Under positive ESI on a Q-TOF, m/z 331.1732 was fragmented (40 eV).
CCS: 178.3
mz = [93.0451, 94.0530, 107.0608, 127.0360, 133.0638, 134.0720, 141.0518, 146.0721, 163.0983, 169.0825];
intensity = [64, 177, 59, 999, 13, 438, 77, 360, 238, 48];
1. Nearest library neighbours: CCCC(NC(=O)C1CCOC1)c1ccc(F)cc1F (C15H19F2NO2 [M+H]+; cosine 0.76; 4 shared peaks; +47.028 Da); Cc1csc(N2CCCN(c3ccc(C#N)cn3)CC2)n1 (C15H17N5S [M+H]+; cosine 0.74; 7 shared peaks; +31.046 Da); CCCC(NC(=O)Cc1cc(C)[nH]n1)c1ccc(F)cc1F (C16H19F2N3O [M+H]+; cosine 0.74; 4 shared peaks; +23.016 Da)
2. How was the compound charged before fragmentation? [M+H]+
3. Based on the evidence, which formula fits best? C18H20F2N4
4. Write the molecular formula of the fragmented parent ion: C18H21F2N4+
5. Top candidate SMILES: CC(C)C(NCCc1nnc2ccccn12)c1ccc(F)c(F)c1
